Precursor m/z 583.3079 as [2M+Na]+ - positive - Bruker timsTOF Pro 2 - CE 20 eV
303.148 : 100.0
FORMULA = C15H21FN2O2
